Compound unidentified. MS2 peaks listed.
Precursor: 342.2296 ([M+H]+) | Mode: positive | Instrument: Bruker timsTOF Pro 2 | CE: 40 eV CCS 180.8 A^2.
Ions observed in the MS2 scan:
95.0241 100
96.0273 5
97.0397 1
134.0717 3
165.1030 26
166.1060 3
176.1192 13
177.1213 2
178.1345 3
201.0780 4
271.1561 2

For [M+H]+ the neutral molecule weighs 342.2296 - 1.0073 = 341.2223.
Exam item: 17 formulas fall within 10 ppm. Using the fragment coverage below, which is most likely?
C16H28FN5O2 -1.1 ppm, 95%
C19H27N5O +2.2 ppm, 94%
C17H32N3O2P -2.6 ppm, 94%
C18H32ClN3O -3.1 ppm, 92%
Fragment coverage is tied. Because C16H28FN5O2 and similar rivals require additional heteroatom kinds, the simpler C19H27N5O is chosen (+2.2 ppm; RDBE 9).
Fragment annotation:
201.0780 C10H9N4O+, loss of C9H19N
176.1192 C10H14N3+, loss of C9H14N2O
165.1030 C9H13N2O+, loss of C10H15N3
134.0717 C7H8N3+, loss of C12H20N2O
95.0241 C4H3N2O+, loss of C15H25N3
Possible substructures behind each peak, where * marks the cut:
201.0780 *c1ncccc1N(C)C(=O)c1ccn(*)n1
176.1192 *N(C)c1cccnc1N1CCCC1
165.1030 *C(=O)c1ccn(C(CC)CC)n1
95.0241 *C(=O)c1ccn(*)n1
Final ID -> CCC(CC)n1ccc(C(=O)N(C)c2cccnc2N2CCCC2)n1 | C19H27N5O
